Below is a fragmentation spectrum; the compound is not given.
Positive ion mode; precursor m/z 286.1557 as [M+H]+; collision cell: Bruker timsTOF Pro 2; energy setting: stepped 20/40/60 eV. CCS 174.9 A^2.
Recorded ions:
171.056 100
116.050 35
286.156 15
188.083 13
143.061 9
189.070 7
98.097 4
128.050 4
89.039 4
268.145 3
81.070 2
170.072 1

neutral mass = 285.1477
precursor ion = C16H20N3O2+
fragments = 188.083 C10H10N3O+, 171.056 C10H7N2O+, 143.061 C9H7N2+, 128.050 C9H6N+, 98.097 C6H12N+
formula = C16H19N3O2
rdbe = 9
groups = amide; alcohol; benzene ring; imidazole
smiles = O=C(NCC1(CO)CCC1)c1c[nH]c(-c2ccccc2)n1
